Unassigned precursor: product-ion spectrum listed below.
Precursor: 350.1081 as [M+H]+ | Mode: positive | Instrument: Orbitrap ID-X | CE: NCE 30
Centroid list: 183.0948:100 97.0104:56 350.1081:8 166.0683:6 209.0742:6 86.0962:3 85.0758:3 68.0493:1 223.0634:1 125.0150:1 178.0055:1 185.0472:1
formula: C17H20ClN3OS
smiles: O=C(NCc1ccc(Cl)cc1)NC1CCN(Cc2ccsc2)C1
name: 1-[(4-chlorophenyl)methyl]-3-{1-[(thiophen-3-yl)methyl]pyrrolidin-3-yl}urea
